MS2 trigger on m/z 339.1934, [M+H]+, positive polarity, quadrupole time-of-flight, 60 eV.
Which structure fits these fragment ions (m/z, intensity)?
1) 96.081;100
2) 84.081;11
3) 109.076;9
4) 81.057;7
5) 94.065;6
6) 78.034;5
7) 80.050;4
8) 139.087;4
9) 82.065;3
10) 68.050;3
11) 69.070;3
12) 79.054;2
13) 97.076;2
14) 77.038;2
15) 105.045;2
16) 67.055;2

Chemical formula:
C18H22N6O
2D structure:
Cc1cc(C)n(CC2CCCN2Cc2nc(-c3ccccn3)no2)n1
